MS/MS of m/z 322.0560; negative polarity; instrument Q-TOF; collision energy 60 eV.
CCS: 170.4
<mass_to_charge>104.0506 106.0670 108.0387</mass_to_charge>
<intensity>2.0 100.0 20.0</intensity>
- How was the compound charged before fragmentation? [M-H]-
- what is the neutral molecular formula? C15H14FNO4S
- Annotated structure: Fc1cc(C)c(C(=O)O)cc1S(=O)(=O)N(C)c1ccccc1
